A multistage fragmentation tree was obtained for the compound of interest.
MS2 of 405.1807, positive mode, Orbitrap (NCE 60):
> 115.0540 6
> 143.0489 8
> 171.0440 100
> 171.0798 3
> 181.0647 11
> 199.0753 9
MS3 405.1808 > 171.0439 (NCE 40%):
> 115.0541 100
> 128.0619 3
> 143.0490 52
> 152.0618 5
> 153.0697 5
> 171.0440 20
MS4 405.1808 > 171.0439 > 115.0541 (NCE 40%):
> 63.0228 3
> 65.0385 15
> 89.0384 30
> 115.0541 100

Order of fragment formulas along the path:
C24H25N2O4+ -(C13H18N2O2)-> C11H7O2+ -(C2O2)-> C9H7+
1. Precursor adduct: [M+H]+
2. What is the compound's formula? C24H24N2O4
3. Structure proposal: CCOc1ccc2ccccc2c1C(=O)Nc1ccc(N2CCCC2=O)c(OC)c1
